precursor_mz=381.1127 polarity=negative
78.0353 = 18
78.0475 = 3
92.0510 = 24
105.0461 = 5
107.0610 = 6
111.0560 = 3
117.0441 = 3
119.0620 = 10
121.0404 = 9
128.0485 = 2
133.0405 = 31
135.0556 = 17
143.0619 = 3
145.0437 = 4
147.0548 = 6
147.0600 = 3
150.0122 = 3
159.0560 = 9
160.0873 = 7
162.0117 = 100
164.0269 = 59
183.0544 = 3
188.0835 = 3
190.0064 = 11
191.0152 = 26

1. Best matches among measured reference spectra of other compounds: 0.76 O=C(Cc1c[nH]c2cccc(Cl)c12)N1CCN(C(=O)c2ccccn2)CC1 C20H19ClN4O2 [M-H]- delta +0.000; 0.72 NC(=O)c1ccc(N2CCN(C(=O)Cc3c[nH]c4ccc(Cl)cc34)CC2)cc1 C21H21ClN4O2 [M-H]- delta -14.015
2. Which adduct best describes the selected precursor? [M-H]-
3. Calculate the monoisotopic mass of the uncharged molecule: 382.1197
4. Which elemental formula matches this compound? C20H19ClN4O2
5. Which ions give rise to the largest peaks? 190.0064 C10H5ClNO-; 164.0269 C9H7ClN-; 162.0117 C9H5ClN-; 135.0556 C7H7N2O-; 133.0405 C7H5N2O-; 119.0620 C7H7N2-; 92.0510 C6H6N-; 78.0353 C5H4N-
6. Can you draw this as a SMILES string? O=C(Cc1c[nH]c2ccc(Cl)cc12)N1CCN(C(=O)c2ccccn2)CC1
7. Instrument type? Bruker timsTOF Pro 2
8. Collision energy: 60 eV
9. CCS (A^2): 187.5
